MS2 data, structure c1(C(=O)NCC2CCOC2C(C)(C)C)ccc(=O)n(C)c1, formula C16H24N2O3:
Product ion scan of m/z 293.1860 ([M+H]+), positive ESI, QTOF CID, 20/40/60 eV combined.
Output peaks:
293.1867 | 999 C16H25N2O3+; 136.0399 | 989 C7H6NO2+; 109.0523 | 274 C6H7NO+; 165.0666 | 242 C8H9N2O2+; 153.0664 | 114 C7H9N2O2+
108.0445 | 92 C6H6NO+; 138.0545 | 88 C7H8NO2+; 80.0494 | 50 C5H6N+
